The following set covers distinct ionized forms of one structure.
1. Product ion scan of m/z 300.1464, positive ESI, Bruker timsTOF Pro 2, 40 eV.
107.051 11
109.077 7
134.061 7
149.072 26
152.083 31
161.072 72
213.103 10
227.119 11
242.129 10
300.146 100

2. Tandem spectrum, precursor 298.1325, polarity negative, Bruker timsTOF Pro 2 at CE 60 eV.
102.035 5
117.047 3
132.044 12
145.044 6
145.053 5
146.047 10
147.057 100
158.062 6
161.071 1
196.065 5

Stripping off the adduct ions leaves 299.1391 from 300.1464 as [M+H]+, 299.1398 from 298.1325 as [M-H]-.
Which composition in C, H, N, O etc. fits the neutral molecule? C15H17N5O2
What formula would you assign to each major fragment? from the [M+H]+ precursor, 213.103 C13H13N2O+; 161.072 C9H9N2O+; 152.083 C7H10N3O+; 149.072 C8H9N2O+; 134.061 C8H8NO+
SMILES: Cc1ccc2oc(N3CCC(c4nc(=O)[nH][nH]4)CC3)nc2c1
